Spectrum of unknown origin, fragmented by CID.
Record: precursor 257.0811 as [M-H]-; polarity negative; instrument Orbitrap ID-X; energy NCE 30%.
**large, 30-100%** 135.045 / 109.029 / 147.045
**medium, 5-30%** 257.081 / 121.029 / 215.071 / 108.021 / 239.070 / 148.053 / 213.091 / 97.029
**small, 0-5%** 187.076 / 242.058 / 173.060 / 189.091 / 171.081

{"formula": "C15H14O4", "smiles": "Oc1ccc(C2COc3cc(O)ccc3C2)c(O)c1", "name": "Demethylvestitol, (R)-", "reported_from": "Vigna mungo, Vigna angularis, among others"}
